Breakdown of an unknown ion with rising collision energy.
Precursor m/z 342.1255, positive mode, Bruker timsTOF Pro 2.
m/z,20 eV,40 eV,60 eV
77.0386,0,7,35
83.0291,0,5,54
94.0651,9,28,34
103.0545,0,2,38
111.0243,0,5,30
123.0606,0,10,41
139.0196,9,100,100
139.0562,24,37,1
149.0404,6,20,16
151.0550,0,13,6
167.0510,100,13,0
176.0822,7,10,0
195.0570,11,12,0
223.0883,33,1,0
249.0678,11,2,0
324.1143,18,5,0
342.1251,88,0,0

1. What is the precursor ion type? [M+H]+
2. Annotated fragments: 324.1143 C18H15FN3O2+, 249.0678 C12H10FN2O3+, 223.0883 C11H12FN2O2+, 195.0570 C9H8FN2O2+, 176.0822 C9H10N3O+, 139.0562 C8H8FO+, 123.0606 C8H8F+, 111.0243 C6H4FO+
3. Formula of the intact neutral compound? C18H16FN3O3
4. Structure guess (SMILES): O=C(Cc1noc(-c2cccc(F)c2OCC)n1)Nc1ccccc1
